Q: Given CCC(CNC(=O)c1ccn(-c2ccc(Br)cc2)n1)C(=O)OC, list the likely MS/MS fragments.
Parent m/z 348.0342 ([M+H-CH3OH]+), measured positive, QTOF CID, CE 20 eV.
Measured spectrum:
Big peaks | 83.0494 248.9658 277.9925 348.0334
Small peaks | 249.9566 278.9874 293.0139
Collision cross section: 175.9
